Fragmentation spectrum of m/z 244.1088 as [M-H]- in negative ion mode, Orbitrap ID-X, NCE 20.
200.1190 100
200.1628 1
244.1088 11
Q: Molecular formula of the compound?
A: C13H15N3O2
Q: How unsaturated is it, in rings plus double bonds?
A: 8
Q: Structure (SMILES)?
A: CC(C)n1ncc2c(C(=O)O)cc(C3CC3)nc21
